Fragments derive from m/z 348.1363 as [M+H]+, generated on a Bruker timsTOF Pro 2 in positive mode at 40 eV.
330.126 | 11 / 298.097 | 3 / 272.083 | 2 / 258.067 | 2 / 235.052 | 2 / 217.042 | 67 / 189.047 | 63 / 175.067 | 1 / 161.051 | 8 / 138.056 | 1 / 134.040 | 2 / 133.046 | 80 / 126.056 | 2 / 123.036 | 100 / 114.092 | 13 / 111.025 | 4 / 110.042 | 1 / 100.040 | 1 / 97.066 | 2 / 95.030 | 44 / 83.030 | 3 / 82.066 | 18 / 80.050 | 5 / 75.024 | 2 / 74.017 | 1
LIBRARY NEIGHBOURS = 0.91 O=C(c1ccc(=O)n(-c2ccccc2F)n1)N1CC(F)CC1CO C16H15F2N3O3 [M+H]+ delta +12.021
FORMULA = C17H18FN3O4
SMILES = COC1CC(CO)N(C(=O)c2ccc(=O)n(-c3ccccc3F)n2)C1
NAME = 2-(2-fluorophenyl)-6-[(2S,4S)-2-(hydroxymethyl)-4-methoxypyrrolidine-1-carbonyl]-2,3-dihydropyridazin-3-one
